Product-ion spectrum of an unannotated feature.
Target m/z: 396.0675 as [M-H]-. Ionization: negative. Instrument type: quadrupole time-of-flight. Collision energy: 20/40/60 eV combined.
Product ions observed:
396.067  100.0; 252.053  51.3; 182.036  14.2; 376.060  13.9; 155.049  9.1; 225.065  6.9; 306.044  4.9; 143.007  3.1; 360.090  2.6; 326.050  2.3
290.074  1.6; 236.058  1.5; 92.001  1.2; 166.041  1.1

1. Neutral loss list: FH (hydrogen fluoride) to 376.060
2. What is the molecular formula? C19H13ClFN5O2
3. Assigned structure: O=C(Cc1c(F)cccc1Cl)Nc1ccc(-n2ncc3c(=O)[nH]cnc32)cc1
